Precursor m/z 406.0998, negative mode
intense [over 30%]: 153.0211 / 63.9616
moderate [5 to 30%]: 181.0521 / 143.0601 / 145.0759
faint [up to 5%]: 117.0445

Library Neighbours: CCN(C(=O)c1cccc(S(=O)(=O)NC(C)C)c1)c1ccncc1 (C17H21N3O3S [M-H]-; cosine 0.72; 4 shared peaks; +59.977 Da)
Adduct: [M-H]-
Formula: C19H22ClN3O3S
Rdbe: 10
Smiles: O=S1(=O)CCCN1c1cc(NC(=O)NCCCc2ccccc2)ccc1Cl
Instrument: Orbitrap ID-X
Collision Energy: NCE 60
